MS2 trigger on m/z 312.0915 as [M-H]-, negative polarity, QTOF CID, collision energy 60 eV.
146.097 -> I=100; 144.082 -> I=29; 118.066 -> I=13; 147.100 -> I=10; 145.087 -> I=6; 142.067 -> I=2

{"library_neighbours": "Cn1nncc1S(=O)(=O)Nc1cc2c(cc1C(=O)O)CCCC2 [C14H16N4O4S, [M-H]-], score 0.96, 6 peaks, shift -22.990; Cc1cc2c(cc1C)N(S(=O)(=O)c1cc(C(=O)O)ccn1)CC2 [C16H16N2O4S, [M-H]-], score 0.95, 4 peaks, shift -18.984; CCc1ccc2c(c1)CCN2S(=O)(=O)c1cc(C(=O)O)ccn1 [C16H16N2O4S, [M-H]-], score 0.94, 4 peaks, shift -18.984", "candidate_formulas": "C14H19NO5S (+1.2 ppm), C11H20FNO6S (-2.4 ppm), C15H15N5OS (-3.0 ppm), C7H17ClFN9S (-4.0 ppm), C13H22Cl2FNO2 (-7.6 ppm); 46 CHNOPSFCl formulas within 10 ppm", "formula": "C14H19NO5S", "groups": "carboxylic acid, methoxy, aniline nitrogen, sulfonamide, benzene ring", "name": "3-(2-methoxyethanesulfonamido)-5,6,7,8-tetrahydronaphthalene-2-carboxylic acid", "smiles": "COCCS(=O)(=O)Nc1cc2c(cc1C(=O)O)CCCC2"}
